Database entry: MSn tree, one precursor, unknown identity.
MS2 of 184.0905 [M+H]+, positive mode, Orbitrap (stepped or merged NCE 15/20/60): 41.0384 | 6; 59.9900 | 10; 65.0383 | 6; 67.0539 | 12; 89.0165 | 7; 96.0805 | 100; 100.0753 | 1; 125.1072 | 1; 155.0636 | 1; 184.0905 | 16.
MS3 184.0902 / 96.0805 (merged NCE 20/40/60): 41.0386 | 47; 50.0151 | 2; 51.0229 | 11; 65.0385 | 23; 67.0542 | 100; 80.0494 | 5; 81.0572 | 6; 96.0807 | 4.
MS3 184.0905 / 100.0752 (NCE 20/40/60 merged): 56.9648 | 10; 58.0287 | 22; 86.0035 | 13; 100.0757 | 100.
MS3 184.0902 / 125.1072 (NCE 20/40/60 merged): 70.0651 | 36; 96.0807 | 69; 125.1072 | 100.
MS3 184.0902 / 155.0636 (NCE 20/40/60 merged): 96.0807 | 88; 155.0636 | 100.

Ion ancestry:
C8H14N3S+, minus C2H4N2S gives C6H10N+
C8H14N3S+, minus CHNS gives C7H13N2+
C8H14N3S+, minus CH3N gives C7H11N2S+
Elemental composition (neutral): C8H13N3S
Elucidated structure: C#CC(C)(C)N1CNC(=S)NC1
